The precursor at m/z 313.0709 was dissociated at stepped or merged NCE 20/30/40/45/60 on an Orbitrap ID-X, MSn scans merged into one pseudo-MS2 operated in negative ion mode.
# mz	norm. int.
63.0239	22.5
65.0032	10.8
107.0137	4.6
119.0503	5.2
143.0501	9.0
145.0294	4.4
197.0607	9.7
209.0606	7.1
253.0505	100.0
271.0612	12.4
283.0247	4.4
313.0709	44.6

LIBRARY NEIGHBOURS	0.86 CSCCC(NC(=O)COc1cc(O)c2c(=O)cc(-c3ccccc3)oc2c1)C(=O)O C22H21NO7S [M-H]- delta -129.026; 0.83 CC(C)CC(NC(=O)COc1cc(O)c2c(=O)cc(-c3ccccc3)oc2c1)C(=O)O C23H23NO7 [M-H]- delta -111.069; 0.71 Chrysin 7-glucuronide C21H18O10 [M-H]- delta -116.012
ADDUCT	[M-H]-
CANDIDATE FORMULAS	C15H16F2O3S (-2.1 ppm), C17H14O6 (-2.7 ppm), C9H16ClFN4O5 (-3.7 ppm), C8H16F2N6OS2 (-4.2 ppm), C6H15F4N4O4P (+4.7 ppm); 34 CHNOPSFCl formulas within 5 ppm
FORMULA	C17H14O6
FRAGMENTS	271.0612 C15H11O5-, 253.0505 C15H9O4-, 63.0239 C5H3-
NP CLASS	Shikimates and Phenylpropanoids / Flavonoids
SMILES	CC(=O)OC1C(=O)c2c(O)cc(O)cc2OC1c1ccccc1
REPORTED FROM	Populus yunnanensis, Populus tristis, among others
